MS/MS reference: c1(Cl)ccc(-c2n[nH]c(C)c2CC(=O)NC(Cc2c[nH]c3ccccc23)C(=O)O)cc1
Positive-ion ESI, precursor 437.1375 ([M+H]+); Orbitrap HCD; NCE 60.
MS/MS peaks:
118.0647 83 C8H8N+
130.0648 137 C9H8N+
132.0804 129 C9H10N+
137.0149 47
144.0804 65 C10H10N+
146.0596 263
159.0913 204 C10H11N2+
164.0258 297
169.0757 96 C11H9N2+
170.0598 103 C11H8NO+
170.0835 221 C11H10N2+
178.0415 52
188.0258 58 C11H7ClN+
188.0701 91 C11H10NO2+
205.0523 999 C11H10ClN2+
233.0473 51 C12H10ClN2O+
